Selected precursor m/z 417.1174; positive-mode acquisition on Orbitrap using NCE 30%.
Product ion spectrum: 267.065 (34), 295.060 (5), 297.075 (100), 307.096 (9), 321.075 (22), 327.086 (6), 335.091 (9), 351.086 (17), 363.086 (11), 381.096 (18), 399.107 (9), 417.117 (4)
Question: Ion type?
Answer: [M+H]+
Question: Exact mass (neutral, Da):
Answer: 416.1107
Question: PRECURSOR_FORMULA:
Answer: C21H21O9+
Question: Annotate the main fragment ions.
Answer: 399.107 C21H19O8+, 381.096 C21H17O7+, 363.086 C21H15O6+, 351.086 C20H15O6+, 335.091 C20H15O5+, 321.075 C19H13O5+, 297.075 C17H13O5+, 267.065 C16H11O4+
Question: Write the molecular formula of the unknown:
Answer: C21H20O9
Question: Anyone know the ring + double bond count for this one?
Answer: 12
Question: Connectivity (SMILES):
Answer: O=c1c(-c2ccc(O)cc2)coc2c(C3OC(CO)C(O)C(O)C3O)c(O)ccc12
Question: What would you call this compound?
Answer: Puerarin
Question: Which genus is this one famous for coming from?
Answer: Pueraria
